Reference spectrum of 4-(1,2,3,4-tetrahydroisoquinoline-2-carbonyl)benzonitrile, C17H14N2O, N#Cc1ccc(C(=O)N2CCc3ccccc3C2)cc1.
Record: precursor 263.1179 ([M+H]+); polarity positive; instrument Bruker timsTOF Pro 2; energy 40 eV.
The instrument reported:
75.0234 / 3 [C6H3+]
91.0548 / 2 [C7H7+]
102.0343 / 62 [C7H4N+]
115.0547 / 6 [C9H7+]
117.0700 / 4 [C9H9+]
120.0449 / 2 [C7H6NO+]
130.0307 / 100 [C8H4NO+]
